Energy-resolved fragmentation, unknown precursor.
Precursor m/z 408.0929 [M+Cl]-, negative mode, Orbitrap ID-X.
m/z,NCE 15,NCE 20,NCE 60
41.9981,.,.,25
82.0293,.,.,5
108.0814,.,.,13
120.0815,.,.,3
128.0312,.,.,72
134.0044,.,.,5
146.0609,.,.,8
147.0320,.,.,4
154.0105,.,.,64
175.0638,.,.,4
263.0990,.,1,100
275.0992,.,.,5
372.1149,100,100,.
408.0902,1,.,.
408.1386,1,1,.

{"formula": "C19H17F2N3O3", "name": "GLP-26", "smiles": "C#CCNC(=O)C(=O)c1c(C)c(C(=O)Nc2ccc(F)c(F)c2)n(C)c1C"}
